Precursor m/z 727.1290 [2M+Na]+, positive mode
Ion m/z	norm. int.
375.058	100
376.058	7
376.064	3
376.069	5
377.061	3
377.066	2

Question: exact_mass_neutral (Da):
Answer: 352.0693
Question: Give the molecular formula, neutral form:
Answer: C16H14F2N2O3S
Question: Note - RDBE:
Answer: 10
Question: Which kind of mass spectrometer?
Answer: Bruker timsTOF Pro 2
Question: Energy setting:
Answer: 40 eV
Question: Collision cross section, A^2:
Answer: 243.3
